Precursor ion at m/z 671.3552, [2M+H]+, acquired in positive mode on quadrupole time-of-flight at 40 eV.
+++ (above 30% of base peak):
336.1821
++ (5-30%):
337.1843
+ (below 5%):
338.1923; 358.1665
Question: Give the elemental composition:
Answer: C19H21N5O
Question: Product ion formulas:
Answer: 336.1821 C19H22N5O+
Question: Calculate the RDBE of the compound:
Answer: 12
